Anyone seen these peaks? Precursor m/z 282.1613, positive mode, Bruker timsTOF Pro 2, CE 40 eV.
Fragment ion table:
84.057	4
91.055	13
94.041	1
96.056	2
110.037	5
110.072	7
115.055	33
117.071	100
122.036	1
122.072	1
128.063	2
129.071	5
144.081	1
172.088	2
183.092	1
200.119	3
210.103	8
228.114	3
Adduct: [M+H]+
Formula: C17H19N3O
Smiles: O=C(Nc1ccnn1CC1CC1)C1(c2ccccc2)CC1
Name: N-[1-(cyclopropylmethyl)-1H-pyrazol-5-yl]-1-phenylcyclopropane-1-carboxamide
